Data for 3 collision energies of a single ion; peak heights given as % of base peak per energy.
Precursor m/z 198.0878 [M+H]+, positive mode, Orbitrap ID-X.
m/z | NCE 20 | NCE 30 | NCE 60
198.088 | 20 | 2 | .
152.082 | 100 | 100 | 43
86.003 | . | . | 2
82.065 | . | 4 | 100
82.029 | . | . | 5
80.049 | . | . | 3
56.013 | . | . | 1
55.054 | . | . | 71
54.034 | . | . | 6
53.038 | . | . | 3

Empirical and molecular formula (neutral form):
C8H11N3O3
Tentative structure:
O=C(O)Cn1nc2n(c1=O)CCCC2
